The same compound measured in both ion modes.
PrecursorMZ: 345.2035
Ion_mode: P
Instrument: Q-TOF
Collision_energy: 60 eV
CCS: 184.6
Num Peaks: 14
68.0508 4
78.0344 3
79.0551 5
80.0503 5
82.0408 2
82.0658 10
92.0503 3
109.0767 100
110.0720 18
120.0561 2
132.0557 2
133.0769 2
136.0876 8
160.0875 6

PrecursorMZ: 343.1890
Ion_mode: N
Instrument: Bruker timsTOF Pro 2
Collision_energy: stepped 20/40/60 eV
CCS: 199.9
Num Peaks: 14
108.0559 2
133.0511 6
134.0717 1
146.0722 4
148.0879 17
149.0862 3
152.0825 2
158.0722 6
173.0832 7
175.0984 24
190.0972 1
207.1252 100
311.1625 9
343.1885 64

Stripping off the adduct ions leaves 344.1962 from 345.2035 as [M+H]+; 344.1963 from 343.1890 as [M-H]-.
Q: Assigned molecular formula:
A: C17H24N6O2
Q: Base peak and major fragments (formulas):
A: from the [M+H]+ precursor, 160.0875 C9H10N3+; 136.0876 C7H10N3+; 110.0720 C5H8N3+; 109.0767 C6H9N2+; 82.0658 C5H8N+
Q: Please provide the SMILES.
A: COC1CC(c2nc(C3CC3)n[nH]2)N(C(=O)Cn2nc(C)cc2C)C1
